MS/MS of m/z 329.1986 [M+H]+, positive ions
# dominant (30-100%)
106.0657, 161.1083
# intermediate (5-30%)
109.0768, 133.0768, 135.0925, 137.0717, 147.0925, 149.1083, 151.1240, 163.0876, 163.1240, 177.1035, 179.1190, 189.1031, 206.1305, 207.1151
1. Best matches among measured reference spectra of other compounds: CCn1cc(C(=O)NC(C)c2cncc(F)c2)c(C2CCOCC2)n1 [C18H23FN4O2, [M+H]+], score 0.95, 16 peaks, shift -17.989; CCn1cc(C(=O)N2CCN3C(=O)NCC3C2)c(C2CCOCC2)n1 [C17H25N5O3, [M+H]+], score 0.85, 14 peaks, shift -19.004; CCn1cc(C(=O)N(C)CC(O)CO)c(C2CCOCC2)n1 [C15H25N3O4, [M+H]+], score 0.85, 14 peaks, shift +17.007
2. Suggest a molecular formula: C18H24N4O2
3. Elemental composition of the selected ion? C18H25N4O2+
4. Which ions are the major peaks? 189.1031 C11H13N2O+, 179.1190 C10H15N2O+, 163.0876 C9H11N2O+, 161.1083 C10H13N2+, 106.0657 C7H8N+
5. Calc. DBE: 9
6. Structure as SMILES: CCn1cc(C(=O)NC(C)c2cccnc2)c(C2CCOCC2)n1
7. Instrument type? Bruker timsTOF Pro 2
8. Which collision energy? 40 eV
9. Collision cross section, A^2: 178.9
